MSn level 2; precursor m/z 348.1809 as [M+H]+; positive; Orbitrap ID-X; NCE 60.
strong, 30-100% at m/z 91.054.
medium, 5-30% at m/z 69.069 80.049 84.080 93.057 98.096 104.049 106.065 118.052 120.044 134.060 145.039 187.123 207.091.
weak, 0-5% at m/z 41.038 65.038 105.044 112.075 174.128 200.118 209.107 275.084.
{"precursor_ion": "C20H22N5O+", "diagnostic_ions": "91.054 = benzyl/tropylium, 84.080 = tetrahydropyridinium (piperidine type)", "formula": "C20H21N5O", "smiles": "O=C(c1nnn(Cc2ccccc2)c1-c1ccncc1)N1CCCCC1"}
